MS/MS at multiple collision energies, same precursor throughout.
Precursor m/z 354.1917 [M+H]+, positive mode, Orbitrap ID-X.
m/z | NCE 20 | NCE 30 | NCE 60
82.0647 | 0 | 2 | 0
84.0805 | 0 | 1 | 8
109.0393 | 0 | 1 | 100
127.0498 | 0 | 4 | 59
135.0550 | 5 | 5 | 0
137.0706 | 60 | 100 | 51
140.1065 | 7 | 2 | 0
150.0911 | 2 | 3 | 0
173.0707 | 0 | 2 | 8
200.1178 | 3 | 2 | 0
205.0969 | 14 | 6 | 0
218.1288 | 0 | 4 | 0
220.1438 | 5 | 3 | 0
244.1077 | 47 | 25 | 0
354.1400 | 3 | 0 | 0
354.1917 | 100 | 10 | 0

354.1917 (C19H24N5O2+) is most intense at low collision energy but is overtaken by 109.0393 (C5H5N2O+) at high collision energy.
Label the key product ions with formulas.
244.1077 C13H14N3O2+, 137.0706 C7H9N2O+, 109.0393 C5H5N2O+
Which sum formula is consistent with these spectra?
C19H23N5O2
What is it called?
1-[1-(1-ethyl-3-methyl-1H-pyrazole-5-carbonyl)piperidin-4-yl]-2,3-dihydro-1H-1,3-benzodiazol-2-one
SMILES:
c1ccc2c(c1)[nH]c(=O)n2C1CCN(C(=O)c2cc(C)nn2CC)CC1
